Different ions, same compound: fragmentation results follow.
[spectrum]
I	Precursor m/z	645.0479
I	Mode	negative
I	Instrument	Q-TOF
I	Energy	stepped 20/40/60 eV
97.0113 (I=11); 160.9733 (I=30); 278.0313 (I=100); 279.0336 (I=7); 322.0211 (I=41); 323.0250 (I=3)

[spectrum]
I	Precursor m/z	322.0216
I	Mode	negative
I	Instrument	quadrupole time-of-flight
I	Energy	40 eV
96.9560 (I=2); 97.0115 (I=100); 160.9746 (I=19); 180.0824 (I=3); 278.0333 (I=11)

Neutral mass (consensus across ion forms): 323.0276 from 645.0479 as [2M-H]-, 323.0289 from 322.0216 as [M-H]-
formula: C14H13NO4S2
fragments: from the [2M-H]- precursor, 322.0211 C14H12NO4S2-; 278.0313 C13H12NO2S2-; 160.9733 C5H5O2S2-; 97.0113 C5H5S-
smiles: Cc1ccc(S(=O)(=O)N2CC(C(=O)O)c3ccccc32)s1
